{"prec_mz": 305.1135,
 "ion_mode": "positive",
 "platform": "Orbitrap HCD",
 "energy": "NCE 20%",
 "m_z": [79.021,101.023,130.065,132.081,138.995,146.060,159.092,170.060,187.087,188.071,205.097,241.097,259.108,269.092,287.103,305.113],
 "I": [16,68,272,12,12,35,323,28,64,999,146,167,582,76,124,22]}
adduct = [M+H]+
formula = C15H16N2O5
name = N-(3-carboxypropanoyl)tryptophan
smiles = O=C(O)CCC(=O)NC(Cc1c[nH]c2ccccc12)C(=O)O
